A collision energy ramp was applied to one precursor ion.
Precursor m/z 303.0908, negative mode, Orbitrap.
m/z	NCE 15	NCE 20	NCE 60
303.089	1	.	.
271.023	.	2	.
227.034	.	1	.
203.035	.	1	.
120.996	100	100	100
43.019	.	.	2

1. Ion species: [M-H]-
2. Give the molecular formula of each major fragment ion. 120.996 C3H5O3S-
3. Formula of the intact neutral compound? C13H20O6S
4. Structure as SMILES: CC1CCC(=O)CC(SCC(O)C(=O)O)CCC(=O)O1
